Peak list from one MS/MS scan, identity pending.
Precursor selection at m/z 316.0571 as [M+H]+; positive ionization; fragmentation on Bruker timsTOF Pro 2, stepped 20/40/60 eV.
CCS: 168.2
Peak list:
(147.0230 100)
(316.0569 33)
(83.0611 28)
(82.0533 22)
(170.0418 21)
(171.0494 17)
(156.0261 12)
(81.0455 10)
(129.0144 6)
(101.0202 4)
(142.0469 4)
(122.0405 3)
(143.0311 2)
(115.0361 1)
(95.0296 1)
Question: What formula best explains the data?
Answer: C12H11F2N3O3S
Question: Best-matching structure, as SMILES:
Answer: Cc1[nH]ncc1S(=O)(=O)N1CCOc2cc(F)c(F)cc21
